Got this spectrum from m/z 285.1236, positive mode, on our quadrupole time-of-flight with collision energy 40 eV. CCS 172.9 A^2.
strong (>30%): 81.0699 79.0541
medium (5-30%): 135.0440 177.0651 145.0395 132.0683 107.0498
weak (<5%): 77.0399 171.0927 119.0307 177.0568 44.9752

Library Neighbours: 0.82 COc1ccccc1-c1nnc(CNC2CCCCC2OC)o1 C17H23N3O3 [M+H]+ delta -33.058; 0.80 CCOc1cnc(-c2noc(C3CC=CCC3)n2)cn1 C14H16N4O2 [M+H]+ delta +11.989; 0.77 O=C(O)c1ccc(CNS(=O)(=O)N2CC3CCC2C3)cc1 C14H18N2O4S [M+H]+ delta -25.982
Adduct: [M+H-H2O]+
Candidate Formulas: C16H18N2O4 (+0.8 ppm), C16H24ClFS (-0.8 ppm), C11H19ClN6O2 (+3.6 ppm), C16H21ClF2O (+6.6 ppm); 41 CHNOPSFCl formulas within 10 ppm
Formula: C16H18N2O4
Precursor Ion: C16H17N2O3+
Smiles: COC(=O)c1ccc(-c2noc(CC3(O)CCCC3)n2)cc1
